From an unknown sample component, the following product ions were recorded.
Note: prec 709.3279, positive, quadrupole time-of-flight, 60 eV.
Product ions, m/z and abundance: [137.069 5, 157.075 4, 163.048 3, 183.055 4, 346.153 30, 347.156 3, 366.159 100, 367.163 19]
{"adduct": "[2M+Na]+", "neutral_mass": "343.1696", "precursor_ion": "C38H44F2N6NaO4+", "fragments": "366.159 C19H22FN3NaO2+, 157.075 C5H11FN2NaO+, 137.069 C5H10N2NaO+", "formula": "C19H22FN3O2", "rdbe": "10", "groups": "amide; urea; benzene ring", "smiles": "c1(C2CC2NC(=O)NC(C)C(=O)NCCF)ccc2ccccc2c1"}
